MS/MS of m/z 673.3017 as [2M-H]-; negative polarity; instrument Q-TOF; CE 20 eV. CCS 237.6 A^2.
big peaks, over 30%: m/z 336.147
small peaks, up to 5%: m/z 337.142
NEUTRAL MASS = 337.1539
FORMULA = C18H19N5O2
GROUPS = phenol; urea; benzene ring; pyridine; pyrazole
SMILES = CC(NC(=O)Nc1ccn(Cc2ccccn2)n1)c1cccc(O)c1
NAME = 1-[1-(3-hydroxyphenyl)ethyl]-3-{1-[(pyridin-2-yl)methyl]-1H-pyrazol-3-yl}urea
